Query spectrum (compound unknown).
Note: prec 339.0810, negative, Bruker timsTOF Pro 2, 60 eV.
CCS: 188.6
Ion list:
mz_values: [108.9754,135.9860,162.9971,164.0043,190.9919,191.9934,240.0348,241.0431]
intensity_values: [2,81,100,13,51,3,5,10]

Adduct [M-H]- -> M = 339.0810 + 1.0073 = 340.0883 Da
96 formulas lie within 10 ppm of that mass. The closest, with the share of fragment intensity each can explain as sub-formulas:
C18H16N2O3S +0.3 ppm, 100%
C10H12N8O6 +0.9 ppm, 99%
C15H17FN2O4S -3.0 ppm, 100%
Equally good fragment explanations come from C18H16N2O3S and C15H17FN2O4S. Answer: C18H16N2O3S, with +0.3 ppm error and RDBE 12.
Fragment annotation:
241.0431 C13H9N2OS-, loss of C5H6O2
240.0348 C13H8N2OS-, loss of C5H7O2
190.9919 C8H3N2O2S-, loss of C10H12O
162.9971 C7H3N2OS-, loss of C11H12O2
So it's O=C(Nc1nc2ccc(Oc3ccccc3)cc2s1)C1CCCO1, which fits C18H16N2O3S.
